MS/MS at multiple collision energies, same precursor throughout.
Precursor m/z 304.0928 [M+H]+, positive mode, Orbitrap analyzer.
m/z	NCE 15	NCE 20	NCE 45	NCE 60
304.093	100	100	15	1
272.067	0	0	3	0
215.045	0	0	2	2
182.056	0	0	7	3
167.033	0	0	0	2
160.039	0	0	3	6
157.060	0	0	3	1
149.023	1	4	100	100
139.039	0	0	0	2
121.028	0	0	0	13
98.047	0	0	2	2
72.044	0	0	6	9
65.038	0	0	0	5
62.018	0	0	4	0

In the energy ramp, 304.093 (C14H14N3O5+) starts as the base peak and 149.023 (C8H5O3+) ends as it.
1. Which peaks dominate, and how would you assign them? 149.023 C8H5O3+; 121.028 C7H5O2+
2. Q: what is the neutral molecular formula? C14H13N3O5
3. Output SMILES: C1Oc2ccc(C(=O)Nc3cnc(OC)nc3OC)cc2O1
